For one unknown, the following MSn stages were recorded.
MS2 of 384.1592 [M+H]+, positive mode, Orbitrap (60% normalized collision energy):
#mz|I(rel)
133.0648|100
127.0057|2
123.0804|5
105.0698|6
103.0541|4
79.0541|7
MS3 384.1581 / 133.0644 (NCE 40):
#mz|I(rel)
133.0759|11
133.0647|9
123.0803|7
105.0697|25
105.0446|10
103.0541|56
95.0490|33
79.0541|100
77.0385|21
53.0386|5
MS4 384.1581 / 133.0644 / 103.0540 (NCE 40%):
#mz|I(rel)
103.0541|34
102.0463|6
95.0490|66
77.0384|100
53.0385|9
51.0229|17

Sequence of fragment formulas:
C20H23ClN5O+, minus C11H14ClN5 gives C9H9O+, minus CH2O gives C8H7+
{"formula": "C20H22ClN5O", "smiles": "CCc1ccc(C(=O)N2CCCN(c3nnc4ccc(Cl)cn34)CC2)cc1", "name": "1-{6-CHLORO-[1,2,4]TRIAZOLO[4,3-A]PYRIDIN-3-YL}-4-(4-ETHYLBENZOYL)-1,4-DIAZEPANE"}
